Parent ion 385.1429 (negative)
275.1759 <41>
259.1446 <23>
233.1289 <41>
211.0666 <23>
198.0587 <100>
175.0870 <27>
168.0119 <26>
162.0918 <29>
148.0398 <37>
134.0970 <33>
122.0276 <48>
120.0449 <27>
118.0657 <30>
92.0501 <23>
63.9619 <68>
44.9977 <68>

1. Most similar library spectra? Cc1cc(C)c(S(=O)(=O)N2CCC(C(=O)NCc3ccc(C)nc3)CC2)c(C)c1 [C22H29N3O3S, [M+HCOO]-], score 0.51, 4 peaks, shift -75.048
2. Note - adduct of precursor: [M+HCOO]-
3. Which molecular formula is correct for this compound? C16H24N2O4S
4. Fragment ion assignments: 198.0587 C9H12NO2S-; 134.0970 C9H12N-; 122.0276 C3H8NO2S-; 118.0657 C8H8N-; 63.9619 O2S-
5. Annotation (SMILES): O=C(c1ccc(S(=O)(=O)NC(C)C)cc1)N1CCC(C)C(O)C1
6. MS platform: Orbitrap ID-X
7. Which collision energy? 60% (normalized)
